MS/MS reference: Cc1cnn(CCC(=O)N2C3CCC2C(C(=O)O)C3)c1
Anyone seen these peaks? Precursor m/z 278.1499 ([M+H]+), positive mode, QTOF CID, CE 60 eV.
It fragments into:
- 77.040	0.17
- 79.055	0.27
- 80.051	0.39
- 81.071	0.19
- 83.061	1.00
- 95.061	0.08
- 96.082	0.09
- 97.065	0.02
- 106.066	0.03
- 107.050	0.02
- 124.077	0.57
- 136.077	0.03
- 142.087	0.08
Ion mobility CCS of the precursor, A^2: 161.6
